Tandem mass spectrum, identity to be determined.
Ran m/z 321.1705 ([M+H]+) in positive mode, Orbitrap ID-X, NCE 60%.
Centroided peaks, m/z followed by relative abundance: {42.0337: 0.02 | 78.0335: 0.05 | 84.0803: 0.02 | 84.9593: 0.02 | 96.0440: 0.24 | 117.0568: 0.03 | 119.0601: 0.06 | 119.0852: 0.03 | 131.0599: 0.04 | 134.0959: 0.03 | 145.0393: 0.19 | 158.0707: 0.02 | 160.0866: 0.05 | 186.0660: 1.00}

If [M+H]+ is correct, the neutral compound is 321.1705 - 1.0073 = 320.1632 Da.
Even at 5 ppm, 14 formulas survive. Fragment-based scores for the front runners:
C9H18F2N10O -0.3 ppm, 82%
C11H24N6O3S +0.5 ppm, 21%
C19H20N4O -1.5 ppm, 99%
C11H22ClFN8 -2.4 ppm, 76%
C12H17FN10 +3.3 ppm, 19%
Preferred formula C19H20N4O -- -1.5 ppm, RDBE 12, strongest fragment support.
Reading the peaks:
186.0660 C10H8N3O+, loss of C9H13N
160.0866 C9H10N3+, loss of C10H11NO
119.0852 C9H11+, loss of C10H10N4O
78.0335 C5H4N+, loss of C14H17N3O
Suggested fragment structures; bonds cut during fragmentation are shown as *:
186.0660 *C(=O)c1cnn(-c2ccccn2)c1C
160.0866 *c1cnn(-c2ccccn2)c1C
119.0852 *c1c(C)cc(C)cc1C
78.0335 *c1ccccn1
Our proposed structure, N(C(=O)c1cnn(-c2ccccn2)c1C)c1c(C)cc(C)cc1C, matches the formula C19H20N4O.
